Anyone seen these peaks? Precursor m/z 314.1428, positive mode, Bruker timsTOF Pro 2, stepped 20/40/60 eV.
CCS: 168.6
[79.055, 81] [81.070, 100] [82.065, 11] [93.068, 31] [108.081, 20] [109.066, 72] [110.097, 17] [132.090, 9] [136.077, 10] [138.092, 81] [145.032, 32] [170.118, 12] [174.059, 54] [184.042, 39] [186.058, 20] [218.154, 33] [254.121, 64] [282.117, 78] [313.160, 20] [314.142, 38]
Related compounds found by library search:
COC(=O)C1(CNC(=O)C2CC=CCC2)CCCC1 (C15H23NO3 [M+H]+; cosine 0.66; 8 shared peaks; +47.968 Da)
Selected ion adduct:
[M+H-CH3OH]+
Give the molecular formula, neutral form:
C16H27NO5S
List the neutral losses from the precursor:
CH4O (methanol) to 282.117
Write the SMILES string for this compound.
COC(=O)C1CC12CCN(S(=O)(=O)CC(OC)C1CCC1)CC2
